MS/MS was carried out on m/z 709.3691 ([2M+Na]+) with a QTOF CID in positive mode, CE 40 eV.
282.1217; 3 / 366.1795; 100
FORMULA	C19H25N3O3
FRAGMENTS	366.1795 C19H25N3NaO3+; 282.1217 C14H17N3NaO2+
NAME	1-{3-[3-(4-methoxyphenyl)-1,2,4-oxadiazol-5-yl]piperidin-1-yl}-2-methylbutan-1-one
SMILES	CCC(C)C(=O)N1CCCC(c2nc(-c3ccc(OC)cc3)no2)C1
